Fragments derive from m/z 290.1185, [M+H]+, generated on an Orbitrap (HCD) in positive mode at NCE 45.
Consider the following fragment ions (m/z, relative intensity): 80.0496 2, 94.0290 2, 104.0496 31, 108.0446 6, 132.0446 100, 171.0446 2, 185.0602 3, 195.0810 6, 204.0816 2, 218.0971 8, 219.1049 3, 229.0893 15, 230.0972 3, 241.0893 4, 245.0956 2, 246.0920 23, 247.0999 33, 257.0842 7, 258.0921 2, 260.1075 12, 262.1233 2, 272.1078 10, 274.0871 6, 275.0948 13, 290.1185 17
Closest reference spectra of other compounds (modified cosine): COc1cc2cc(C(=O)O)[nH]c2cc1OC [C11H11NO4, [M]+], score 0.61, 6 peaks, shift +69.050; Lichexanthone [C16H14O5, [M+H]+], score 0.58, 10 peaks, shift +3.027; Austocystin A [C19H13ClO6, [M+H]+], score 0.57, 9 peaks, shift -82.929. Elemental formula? C19H15NO2. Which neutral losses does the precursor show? CH3 (a methyl radical) to 275.0948; H2O (water) to 272.1078; CH2O (formaldehyde) to 260.1075. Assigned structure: COc1ccc2cc(C(=O)C=Cc3cccnc3)ccc2c1.
